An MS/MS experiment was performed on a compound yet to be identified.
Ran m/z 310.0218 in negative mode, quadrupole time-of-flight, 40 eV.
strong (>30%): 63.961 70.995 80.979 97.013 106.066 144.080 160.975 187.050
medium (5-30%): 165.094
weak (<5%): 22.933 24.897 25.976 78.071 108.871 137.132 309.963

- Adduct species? [M-H]-
- what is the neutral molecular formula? C13H13NO4S2
- Which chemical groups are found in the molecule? carboxylic acid; aniline nitrogen; sulfonamide; benzene ring; thiophene
- SMILES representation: Cc1ccccc1NS(=O)(=O)c1cc(C)c(C(=O)O)s1
